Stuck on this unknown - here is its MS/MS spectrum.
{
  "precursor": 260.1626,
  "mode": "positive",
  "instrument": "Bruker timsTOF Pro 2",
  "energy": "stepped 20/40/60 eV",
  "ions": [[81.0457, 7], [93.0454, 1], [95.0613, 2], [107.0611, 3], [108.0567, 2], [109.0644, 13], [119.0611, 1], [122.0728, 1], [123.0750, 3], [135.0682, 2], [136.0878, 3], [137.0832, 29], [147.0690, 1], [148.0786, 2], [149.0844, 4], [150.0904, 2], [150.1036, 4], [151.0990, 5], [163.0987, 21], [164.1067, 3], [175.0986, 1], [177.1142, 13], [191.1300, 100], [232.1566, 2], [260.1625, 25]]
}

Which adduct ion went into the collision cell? [M+H]+
Write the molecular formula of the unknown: C12H17N7
Structural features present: piperidine; pyrimidine
SMILES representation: CNc1cc(N2CCCC(n3ccnn3)C2)ncn1
